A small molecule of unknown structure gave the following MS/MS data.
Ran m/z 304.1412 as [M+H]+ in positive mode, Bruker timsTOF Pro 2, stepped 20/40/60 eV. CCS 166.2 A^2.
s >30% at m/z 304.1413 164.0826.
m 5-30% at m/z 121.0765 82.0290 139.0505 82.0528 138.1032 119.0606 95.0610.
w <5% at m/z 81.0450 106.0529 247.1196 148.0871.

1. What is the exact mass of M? 303.1331
2. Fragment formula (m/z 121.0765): C7H9N2+
3. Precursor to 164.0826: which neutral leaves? C6H8N2O2
4. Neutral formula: C14H17N5O3
5. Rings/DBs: 9
6. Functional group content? amide, imidazole, pyrimidine
7. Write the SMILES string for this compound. O=c1ccn(CC(=O)NC2CCc3nccn3C2)c(=O)n1C
8. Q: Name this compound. N-{5H,6H,7H,8H-imidazo[1,2-a]pyridin-6-yl}-2-(3-methyl-2,4-dioxo-1,2,3,4-tetrahydropyrimidin-1-yl)acetamide
